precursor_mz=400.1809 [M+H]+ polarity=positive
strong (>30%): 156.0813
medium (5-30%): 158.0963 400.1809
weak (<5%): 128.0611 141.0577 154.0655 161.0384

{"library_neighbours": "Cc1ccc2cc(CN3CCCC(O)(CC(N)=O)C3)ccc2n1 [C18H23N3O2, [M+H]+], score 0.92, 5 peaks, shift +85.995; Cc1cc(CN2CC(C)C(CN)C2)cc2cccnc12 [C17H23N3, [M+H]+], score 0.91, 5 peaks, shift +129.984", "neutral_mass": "399.1729", "formula": "C20H25N5O2S", "fragments": "158.0963 C11H12N+; 156.0813 C11H10N+", "name": "6-({4-[(1,2-dimethyl-1H-imidazol-4-yl)sulfonyl]piperazin-1-yl}methyl)-2-methylquinoline", "smiles": "Cc1ccc2cc(CN3CCN(S(=O)(=O)c4cn(C)c(C)n4)CC3)ccc2n1", "instrument": "Bruker timsTOF Pro 2", "collision_energy": "20/40/60 eV combined", "ccs": "199.2"}
